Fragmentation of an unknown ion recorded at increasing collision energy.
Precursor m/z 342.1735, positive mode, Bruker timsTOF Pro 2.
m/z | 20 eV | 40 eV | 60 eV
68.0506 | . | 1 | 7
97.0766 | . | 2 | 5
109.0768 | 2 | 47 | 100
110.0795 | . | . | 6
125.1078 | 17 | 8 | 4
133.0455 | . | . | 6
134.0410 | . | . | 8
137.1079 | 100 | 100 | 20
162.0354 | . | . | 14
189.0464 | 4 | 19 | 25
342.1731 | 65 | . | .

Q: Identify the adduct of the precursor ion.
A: [M+H]+
Q: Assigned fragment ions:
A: 189.0464 C10H6FN2O+, 125.1078 C7H13N2+
Q: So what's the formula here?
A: C18H20FN5O
Q: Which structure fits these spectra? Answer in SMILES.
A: CCn1nc(C)c(CNC(=O)c2c[nH]nc2-c2ccccc2F)c1C
